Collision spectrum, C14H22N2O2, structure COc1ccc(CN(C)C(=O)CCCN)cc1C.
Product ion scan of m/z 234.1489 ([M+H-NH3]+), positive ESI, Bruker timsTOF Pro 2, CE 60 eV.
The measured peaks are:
m/z 91.055 | relInt 1.00 | ion C7H7+
m/z 135.081 | relInt 0.21 | ion C9H11O+
m/z 120.057 | relInt 0.12 | ion C8H8O+
m/z 77.040 | relInt 0.07 | ion C6H5+
m/z 119.050 | relInt 0.05 | ion C8H7O+
m/z 105.071 | relInt 0.04 | ion C8H9+
m/z 79.055 | relInt 0.04 | ion C6H7+
m/z 103.055 | relInt 0.03 | ion C8H7+
